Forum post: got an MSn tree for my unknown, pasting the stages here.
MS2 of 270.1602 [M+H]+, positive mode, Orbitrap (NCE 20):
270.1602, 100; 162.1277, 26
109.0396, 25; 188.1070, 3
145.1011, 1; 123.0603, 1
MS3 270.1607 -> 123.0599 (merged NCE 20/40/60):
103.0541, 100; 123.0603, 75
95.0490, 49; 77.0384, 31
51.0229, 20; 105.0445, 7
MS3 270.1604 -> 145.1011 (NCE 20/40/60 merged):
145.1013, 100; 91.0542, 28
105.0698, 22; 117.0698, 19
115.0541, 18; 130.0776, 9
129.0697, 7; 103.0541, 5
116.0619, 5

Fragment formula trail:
C16H20N3O+ -(C5H7N3O)-> C11H13+
Formula: C16H19N3O
Q: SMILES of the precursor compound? Cc1[nH]ncc1C(=O)N1CCC(c2ccccc2)CC1
